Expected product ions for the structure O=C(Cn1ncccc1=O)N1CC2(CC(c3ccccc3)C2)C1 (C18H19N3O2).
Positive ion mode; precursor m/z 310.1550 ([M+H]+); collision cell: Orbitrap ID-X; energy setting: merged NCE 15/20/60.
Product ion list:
# Intense [30-100%]
109.039 [C5H5N2O+],137.034 [C6H5N2O2+],174.128 [C12H16N+]
# Moderate [5-30%]
81.044 [C4H5N2+],91.054 [C7H7+],97.039 [C4H5N2O+],127.050,129.070 [C10H9+],157.101 [C12H13+],310.156 [C18H20N3O2+]
# Faint [0-5%]
115.054 [C9H7+],142.077 [C11H10+]
